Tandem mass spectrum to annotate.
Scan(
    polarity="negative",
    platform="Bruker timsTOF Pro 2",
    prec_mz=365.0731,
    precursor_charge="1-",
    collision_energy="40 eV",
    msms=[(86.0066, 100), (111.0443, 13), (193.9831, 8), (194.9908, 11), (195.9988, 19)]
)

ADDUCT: [M-H]-
FORMULA: C17H19ClN2O3S
GROUPS: carboxylic acid; secondary amine; benzene ring; thiazole; aryl chloride
SMILES: O=C(O)CC1(NCc2csc(-c3ccc(Cl)cc3)n2)CCOCC1
